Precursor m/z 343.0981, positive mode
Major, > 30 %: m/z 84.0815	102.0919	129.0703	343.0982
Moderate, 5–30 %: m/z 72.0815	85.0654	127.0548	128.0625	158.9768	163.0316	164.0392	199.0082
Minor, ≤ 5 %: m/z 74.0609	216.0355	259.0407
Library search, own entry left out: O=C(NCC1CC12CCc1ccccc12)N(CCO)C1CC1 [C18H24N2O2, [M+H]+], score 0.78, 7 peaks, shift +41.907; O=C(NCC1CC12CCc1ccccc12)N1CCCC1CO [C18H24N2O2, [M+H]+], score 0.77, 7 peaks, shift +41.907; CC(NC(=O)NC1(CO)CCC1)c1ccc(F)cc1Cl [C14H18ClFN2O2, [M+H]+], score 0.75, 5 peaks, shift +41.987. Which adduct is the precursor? [M+H]+. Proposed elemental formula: C16H20Cl2N2O2. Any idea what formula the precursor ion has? C16H21Cl2N2O2+. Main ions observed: 164.0392 C10H9Cl+, 158.9768 C7H5Cl2+, 129.0703 C10H9+, 128.0625 C10H8+, 102.0919 C5H12NO+, 85.0654 C5H9O+, 84.0815 C5H10N+, 72.0815 C4H10N+. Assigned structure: CC1OCCC1NC(=O)NC1CC(c2ccc(Cl)c(Cl)c2)C1. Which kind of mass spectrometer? Bruker timsTOF Pro 2. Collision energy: stepped 20/40/60 eV. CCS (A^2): 187.8.
